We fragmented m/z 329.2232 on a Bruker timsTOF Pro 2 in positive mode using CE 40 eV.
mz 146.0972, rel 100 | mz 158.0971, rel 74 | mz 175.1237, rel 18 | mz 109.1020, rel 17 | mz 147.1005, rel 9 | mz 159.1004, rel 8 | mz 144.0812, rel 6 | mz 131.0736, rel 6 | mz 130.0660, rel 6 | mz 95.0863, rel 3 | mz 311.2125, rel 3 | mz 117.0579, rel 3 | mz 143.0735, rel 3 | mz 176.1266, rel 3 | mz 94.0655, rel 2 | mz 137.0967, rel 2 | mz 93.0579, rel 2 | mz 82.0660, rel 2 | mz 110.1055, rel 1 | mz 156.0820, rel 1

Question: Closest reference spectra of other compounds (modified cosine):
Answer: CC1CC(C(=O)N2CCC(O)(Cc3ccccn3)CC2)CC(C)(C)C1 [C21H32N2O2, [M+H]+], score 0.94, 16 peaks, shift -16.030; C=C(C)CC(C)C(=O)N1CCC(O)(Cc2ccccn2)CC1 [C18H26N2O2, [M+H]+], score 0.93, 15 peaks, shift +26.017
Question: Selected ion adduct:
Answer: [M+H]+
Question: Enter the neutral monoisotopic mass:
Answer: 328.2151
Question: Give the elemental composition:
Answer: C20H28N2O2
Question: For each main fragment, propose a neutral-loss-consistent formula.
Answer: 175.1237 C11H15N2+, 158.0971 C11H12N+, 146.0972 C10H12N+, 144.0812 C10H10N+, 109.1020 C8H13+
Question: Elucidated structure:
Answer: C1CC2CC1CC2CC(=O)N1CCC(O)(Cc2ccccn2)CC1
